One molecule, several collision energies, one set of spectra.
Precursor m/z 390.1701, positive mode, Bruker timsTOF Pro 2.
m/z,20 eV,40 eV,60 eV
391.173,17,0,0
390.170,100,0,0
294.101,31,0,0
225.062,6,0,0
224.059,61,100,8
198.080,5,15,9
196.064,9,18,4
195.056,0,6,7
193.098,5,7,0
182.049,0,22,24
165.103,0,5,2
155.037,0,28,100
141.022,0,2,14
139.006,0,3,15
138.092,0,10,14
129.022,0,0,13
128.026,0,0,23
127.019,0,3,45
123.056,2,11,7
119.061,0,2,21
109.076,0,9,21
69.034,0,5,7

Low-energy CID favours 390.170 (C19H25ClN5O2+), whereas high-energy CID favours 155.037 (C7H8ClN2+).
Adduct: [M+H]+. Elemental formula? C19H24ClN5O2. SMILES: CCn1cc(C2OCCC2C(=O)N2CCN(c3ccncc3Cl)CC2)cn1.
